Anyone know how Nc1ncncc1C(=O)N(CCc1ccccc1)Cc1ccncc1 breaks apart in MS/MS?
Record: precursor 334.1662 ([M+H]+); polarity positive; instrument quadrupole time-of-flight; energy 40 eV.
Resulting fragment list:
80.050,21.7 = C5H6N+; 95.025,18.3; 105.071,100.0 = C8H9+; 107.061,23.8 = C6H7N2+; 120.069,18.9 = C7H8N2+; 121.077,83.9 = C7H9N2+; 122.036,69.6 = C5H4N3O+; 124.051,20.7 = C5H6N3O+; 211.124,18.8 = C14H15N2+; 212.132,37.9 = C14H16N2+; 213.139,47.2 = C14H17N2+; 290.130,15.8
Collision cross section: 178.6
